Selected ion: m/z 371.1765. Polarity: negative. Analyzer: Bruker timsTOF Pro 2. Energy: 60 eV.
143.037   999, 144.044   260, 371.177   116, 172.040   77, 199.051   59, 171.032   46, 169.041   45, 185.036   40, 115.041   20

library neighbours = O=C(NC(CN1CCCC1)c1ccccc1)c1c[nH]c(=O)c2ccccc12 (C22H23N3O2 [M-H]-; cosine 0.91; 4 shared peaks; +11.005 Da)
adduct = [M-H]-
candidate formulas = C24H24N2O2 (0.0 ppm), C15H31Cl2FN4O (-5.7 ppm), C16H29ClN6S (-6.8 ppm); 69 CHNOPSFCl formulas within 10 ppm
formula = C24H24N2O2
fragments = 172.040 C10H6NO2-, 144.044 C9H6NO-, 143.037 C9H5NO-
smiles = O=C(c1c[nH]c(=O)c2ccccc12)N1CC(c2ccccc2)C2CCCCC21
